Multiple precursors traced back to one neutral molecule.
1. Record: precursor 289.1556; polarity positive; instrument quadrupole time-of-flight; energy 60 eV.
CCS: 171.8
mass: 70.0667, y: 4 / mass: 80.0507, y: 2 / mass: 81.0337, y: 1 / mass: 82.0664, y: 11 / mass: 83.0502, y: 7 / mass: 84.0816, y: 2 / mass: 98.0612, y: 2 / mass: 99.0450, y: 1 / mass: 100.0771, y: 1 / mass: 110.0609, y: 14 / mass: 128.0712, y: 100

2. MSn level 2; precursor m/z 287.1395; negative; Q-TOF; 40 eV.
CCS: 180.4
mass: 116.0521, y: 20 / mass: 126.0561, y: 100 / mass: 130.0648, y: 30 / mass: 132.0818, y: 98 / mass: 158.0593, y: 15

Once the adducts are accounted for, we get 288.1483 from 289.1556 as [M+H]+, 288.1468 from 287.1395 as [M-H]-.
1. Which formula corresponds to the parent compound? C16H20N2O3
2. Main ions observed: from the [M+H]+ precursor, 128.0712 C6H10NO2+; 110.0609 C6H8NO+; 83.0502 C5H7O+; 82.0664 C5H8N+; 70.0667 C4H8N+
3. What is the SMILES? CC1Cc2ccccc2N1C(=O)CN1CCC(C(=O)O)C1
